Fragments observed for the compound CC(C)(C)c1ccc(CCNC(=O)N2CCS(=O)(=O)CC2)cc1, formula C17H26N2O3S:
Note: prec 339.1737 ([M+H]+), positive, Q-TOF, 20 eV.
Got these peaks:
<peak_list>
<p Mz="339.1740" y="41" ann="C17H27N2O3S+"/>
<p Mz="204.1387" y="133" ann="C13H18NO+"/>
<p Mz="148.0763" y="115" ann="C9H10NO+"/>
<p Mz="136.0431" y="999" ann="C4H10NO2S+"/>
</peak_list>
CCS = 181.1
